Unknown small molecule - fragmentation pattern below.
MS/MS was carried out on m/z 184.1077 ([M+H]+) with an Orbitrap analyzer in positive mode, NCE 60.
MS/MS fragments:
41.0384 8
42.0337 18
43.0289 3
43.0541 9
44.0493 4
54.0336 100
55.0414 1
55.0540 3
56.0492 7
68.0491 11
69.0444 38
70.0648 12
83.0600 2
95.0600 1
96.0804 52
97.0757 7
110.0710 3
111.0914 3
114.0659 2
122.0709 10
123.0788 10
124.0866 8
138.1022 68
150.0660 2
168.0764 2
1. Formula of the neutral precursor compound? C8H13N3O2
2. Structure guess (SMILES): Cn1nc(C(C)C)nc1CC(=O)O
